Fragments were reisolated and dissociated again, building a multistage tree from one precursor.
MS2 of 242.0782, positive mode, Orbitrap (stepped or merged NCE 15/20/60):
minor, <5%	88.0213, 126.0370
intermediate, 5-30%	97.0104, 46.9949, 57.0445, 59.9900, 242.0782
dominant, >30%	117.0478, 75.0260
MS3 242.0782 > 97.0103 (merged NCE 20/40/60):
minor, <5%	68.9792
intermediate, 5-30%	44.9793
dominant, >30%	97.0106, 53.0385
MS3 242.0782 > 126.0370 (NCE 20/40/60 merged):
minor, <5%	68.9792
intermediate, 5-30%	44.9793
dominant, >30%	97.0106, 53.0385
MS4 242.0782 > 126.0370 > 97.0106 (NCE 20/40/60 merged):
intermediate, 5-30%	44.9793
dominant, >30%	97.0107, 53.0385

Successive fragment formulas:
C10H16N3S2+ -(C5H11N3S)-> C5H5S+
C10H16N3S2+ -(C4H8N2S)-> C6H8NS+ -(CH3N)-> C5H5S+
adduct: [M+H]+
formula: C10H15N3S2
smiles: c1csc(CN2CN=C(SCC)NC2)c1
